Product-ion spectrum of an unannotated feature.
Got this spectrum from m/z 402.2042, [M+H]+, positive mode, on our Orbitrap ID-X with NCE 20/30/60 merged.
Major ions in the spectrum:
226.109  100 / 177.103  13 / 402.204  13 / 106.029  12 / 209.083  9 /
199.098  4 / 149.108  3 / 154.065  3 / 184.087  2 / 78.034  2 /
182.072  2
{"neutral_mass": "401.1964", "precursor_ion": "C22H24N7O+", "fragments": "226.109 C12H12N5+; 209.083 C12H9N4+; 177.103 C10H13N2O+; 149.108 C9H13N2+; 106.029 C6H4NO+", "formula": "C22H23N7O", "smiles": "n1cnc(N)c2c(-c3ccc(C)cc3)nn(C(C)(C)CNC(=O)c3ccncc3)c12"}
